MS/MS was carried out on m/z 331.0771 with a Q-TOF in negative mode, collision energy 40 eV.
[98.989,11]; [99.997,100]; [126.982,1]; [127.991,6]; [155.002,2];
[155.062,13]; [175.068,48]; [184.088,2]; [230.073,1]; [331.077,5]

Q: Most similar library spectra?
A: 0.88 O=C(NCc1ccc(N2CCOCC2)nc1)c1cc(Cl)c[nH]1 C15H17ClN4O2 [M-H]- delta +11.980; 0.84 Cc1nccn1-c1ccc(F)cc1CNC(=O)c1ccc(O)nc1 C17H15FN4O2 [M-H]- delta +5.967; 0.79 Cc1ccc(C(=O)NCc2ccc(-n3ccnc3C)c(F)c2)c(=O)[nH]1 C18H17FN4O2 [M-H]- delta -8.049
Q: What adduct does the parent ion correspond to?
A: [M-H]-
Q: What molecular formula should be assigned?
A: C16H14ClFN4O
Q: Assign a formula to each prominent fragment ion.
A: 175.068 C10H8FN2-, 155.062 C10H7N2-, 127.991 C5H3ClNO-, 99.997 C4H3ClN-, 98.989 C4H2ClN-
Q: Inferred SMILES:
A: Cc1nccn1-c1ccc(CNC(=O)c2cc(Cl)c[nH]2)cc1F
